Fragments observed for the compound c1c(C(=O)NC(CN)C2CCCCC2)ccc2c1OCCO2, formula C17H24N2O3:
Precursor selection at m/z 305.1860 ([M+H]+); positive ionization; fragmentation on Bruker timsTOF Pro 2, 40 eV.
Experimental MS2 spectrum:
strong (>30%): 163.040
medium (5-30%): 135.045 288.161
weak (<5%): 107.013 137.060
